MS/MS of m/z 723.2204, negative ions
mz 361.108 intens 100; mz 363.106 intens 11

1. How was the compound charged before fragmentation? [2M-H]-
2. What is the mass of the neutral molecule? 362.1146
3. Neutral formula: C17H19ClN4O3
4. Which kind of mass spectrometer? Bruker timsTOF Pro 2
5. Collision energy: stepped 20/40/60 eV
6. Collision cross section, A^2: 259.0
